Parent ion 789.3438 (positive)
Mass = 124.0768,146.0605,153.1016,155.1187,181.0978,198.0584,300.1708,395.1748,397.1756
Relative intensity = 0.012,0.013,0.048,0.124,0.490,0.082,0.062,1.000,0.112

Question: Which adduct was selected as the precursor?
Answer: [2M+H]+
Question: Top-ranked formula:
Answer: C18H26N4O4S
Question: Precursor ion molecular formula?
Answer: C36H53N8O8S2+
Question: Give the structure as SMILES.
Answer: N1(C)CC2C(CCCN2C(=O)NCc2ccc(CS(=O)(=O)NC)cc2)C1=O
Question: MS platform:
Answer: Bruker timsTOF Pro 2
Question: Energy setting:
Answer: 20/40/60 eV combined
Question: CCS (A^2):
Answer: 256.0
